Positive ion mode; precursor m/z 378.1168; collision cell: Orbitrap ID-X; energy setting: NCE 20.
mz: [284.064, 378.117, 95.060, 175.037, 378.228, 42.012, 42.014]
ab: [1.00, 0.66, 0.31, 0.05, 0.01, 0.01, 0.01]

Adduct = [M+H]+
Candidate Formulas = C12H15ClF3N9 (+1.1 ppm), C17H14F3N5O2 (-1.2 ppm), C11H22ClF2N5O3S (-1.2 ppm), C14H20F5NO3S (+3.0 ppm), C18H19NO8 (-4.1 ppm); 61 CHNOPSFCl formulas within 5 ppm
Formula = C17H14F3N5O2
